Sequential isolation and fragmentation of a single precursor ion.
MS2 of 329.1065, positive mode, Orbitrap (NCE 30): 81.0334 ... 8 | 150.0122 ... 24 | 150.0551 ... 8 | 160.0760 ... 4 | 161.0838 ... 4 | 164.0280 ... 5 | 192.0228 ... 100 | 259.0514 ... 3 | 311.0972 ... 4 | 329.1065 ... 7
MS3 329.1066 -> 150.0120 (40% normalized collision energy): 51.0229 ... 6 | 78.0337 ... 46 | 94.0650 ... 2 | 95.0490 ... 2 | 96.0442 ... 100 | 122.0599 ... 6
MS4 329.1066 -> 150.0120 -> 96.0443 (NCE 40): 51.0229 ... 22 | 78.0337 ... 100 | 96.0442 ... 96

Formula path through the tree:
C16H17N4O2S+ -(C10H13NO2)-> C6H4N3S+
1. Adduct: [M+H]+
2. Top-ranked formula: C16H16N4O2S
3. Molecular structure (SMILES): CCOc1ccc(NC(=O)CSc2nnc3ccccn23)cc1
4. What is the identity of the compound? N-(4-ethoxyphenyl)-2-([1,2,4]triazolo[4,3-a]pyridin-3-ylsulfanyl)acetamide
